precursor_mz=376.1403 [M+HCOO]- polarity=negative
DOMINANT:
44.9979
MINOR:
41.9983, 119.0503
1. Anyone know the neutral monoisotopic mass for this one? 331.1420
2. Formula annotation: C18H21NO5
3. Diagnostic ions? 41.9983 = cyanate
4. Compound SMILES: CCOC(=O)N1CC2CC3(C(=O)c4ccccc4)CC(C1)C2(O)O3
5. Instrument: Orbitrap ID-X
6. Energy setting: 60% (normalized)
